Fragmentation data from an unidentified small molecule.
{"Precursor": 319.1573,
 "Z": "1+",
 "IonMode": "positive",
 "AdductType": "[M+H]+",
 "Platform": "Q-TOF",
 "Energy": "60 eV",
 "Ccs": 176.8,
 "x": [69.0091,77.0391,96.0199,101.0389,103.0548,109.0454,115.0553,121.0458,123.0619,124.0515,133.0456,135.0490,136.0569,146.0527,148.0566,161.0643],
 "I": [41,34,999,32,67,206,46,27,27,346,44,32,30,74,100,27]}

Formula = C16H19FN4O2
Groups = amide, benzene ring, morpholine, aryl fluoride
Smiles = CCn1ncc(C(=O)N2CC(C)OC(c3ccc(F)cc3)C2)n1
